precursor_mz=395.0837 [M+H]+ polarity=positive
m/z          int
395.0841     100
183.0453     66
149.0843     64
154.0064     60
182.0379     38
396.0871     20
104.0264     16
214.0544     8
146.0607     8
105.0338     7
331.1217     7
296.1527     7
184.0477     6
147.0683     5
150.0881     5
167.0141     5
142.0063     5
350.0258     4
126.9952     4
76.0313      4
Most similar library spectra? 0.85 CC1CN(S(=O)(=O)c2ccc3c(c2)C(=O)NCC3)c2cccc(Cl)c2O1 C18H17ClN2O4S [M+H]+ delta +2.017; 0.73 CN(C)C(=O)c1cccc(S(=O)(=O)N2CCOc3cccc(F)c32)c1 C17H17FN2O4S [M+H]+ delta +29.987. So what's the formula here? C18H19ClN2O4S. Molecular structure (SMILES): CC1CN(S(=O)(=O)c2cccc(C(=O)N(C)C)c2)c2cccc(Cl)c2O1. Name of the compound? 3-[(8-chloro-2-methyl-3,4-dihydro-2H-1,4-benzoxazin-4-yl)sulfonyl]-N,N-dimethylbenzamide. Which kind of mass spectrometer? Bruker timsTOF Pro 2. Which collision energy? 20/40/60 eV combined. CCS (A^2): 181.1.
